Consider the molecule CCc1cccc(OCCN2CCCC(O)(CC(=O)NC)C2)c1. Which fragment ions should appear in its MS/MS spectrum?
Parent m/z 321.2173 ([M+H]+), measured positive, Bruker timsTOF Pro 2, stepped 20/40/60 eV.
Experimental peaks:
<mzs>95.073 96.081 108.081 122.097 123.104 244.170 303.207 321.218</mzs>
<intensities>263 173 162 170 185 738 712 999</intensities>
<assignment>"C6H9N+" "C6H10N+" "C7H10N+" "C8H12N+" "C8H13N+" "C16H22NO+" "C18H27N2O2+" "C18H29N2O3+"</assignment>
Collision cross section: 180.9
